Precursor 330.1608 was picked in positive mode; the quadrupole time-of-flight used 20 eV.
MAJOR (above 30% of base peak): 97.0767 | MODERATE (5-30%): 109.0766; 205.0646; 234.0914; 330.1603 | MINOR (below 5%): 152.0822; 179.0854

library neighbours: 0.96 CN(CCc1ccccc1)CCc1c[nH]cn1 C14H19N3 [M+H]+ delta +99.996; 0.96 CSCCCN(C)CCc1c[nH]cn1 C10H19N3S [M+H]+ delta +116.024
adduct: [M+H]+
formula: C13H23N5O3S
fragments: 205.0646 C7H13N2O3S+, 109.0766 C6H9N2+, 97.0767 C5H9N2+
rdbe: 5
smiles: Cc1c(CNC(=O)N2CCCN(S(C)(=O)=O)CC2)cnn1C
